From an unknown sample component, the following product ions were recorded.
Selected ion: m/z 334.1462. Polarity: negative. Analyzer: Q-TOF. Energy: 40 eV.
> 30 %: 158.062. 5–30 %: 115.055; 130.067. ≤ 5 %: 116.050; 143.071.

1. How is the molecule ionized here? [M-H]-
2. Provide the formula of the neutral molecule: C18H22FNO4
3. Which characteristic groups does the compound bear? carboxylic acid; amide; benzene ring; aryl fluoride
4. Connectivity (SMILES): C1COCCC1C(CNC(=O)C1(c2ccccc2F)CC1)C(=O)O
5. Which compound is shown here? 3-{[1-(2-fluorophenyl)cyclopropyl]formamido}-2-(oxan-4-yl)propanoic acid
